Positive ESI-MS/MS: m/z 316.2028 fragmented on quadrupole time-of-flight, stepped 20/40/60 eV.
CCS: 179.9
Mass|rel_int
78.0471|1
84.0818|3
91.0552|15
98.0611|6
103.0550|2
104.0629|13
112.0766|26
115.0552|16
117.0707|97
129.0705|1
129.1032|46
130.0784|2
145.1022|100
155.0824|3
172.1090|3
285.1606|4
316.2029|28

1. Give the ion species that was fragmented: [M+H]+
2. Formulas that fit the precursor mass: C16H30NO3P (-2.6 ppm), C18H25N3O2 (+2.7 ppm), C8H26FN9OS (-3.1 ppm), C8H23F2N9O2 (+4.0 ppm); 18 CHNOPSFCl formulas within 10 ppm
3. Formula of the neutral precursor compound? C18H25N3O2
4. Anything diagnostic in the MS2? 91.0552 = benzyl/tropylium; 84.0818 = tetrahydropyridinium (piperidine type)
5. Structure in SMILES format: CN1CC(NC(=O)NCc2ccc(C3CCC3)cc2)CCC1=O
